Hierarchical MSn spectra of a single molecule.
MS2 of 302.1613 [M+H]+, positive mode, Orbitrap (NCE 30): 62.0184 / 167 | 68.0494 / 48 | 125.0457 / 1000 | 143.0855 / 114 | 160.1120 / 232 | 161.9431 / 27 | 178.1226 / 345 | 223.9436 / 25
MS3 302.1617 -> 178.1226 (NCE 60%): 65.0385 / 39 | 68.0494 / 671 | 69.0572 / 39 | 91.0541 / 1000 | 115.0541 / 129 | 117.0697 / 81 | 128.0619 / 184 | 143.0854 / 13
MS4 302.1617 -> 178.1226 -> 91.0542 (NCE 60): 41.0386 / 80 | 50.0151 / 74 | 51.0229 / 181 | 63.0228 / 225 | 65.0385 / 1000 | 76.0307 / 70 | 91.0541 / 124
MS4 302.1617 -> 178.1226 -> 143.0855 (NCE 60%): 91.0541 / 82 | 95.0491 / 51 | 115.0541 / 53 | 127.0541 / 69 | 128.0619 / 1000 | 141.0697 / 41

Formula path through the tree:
C15H20N5O2+ -(C4H4N4O)-> C11H16NO+ -(C4H9NO)-> C7H7+
C15H20N5O2+ -(C4H4N4O)-> C11H16NO+ -(H5NO)-> C11H11+
formula	C15H19N5O2
smiles	Cn1nncc1NC(=O)N1CC(O)C(Cc2ccccc2)C1
